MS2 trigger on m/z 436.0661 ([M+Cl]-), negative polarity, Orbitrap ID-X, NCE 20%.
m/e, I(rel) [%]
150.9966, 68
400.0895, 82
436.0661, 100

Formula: C20H20ClN3O2S
Precursor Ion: C20H20Cl2N3O2S-
Fragments: 400.0895 C20H19ClN3O2S-; 150.9966 C6H3N2OS-
Rdbe: 12
Groups: amide; benzene ring; thiophene; pyrimidine; aryl chloride
Smiles: O=C(NCCn1cnc2ccsc2c1=O)C1(c2ccc(Cl)cc2)CCCC1
